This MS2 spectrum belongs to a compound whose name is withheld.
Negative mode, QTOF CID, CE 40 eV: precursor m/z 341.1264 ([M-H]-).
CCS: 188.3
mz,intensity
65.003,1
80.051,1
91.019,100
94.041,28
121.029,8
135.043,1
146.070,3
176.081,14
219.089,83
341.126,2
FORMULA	C17H18N4O4
GROUPS	amide, aniline nitrogen, benzene ring, pyrimidine
SMILES	O=C(NC1CCOCC1Nc1ccncn1)c1cccc2c1OCO2
NAME	N-[(3S,4S)-3-[(pyrimidin-4-yl)amino]oxan-4-yl]-1,3-dioxaindane-4-carboxamide
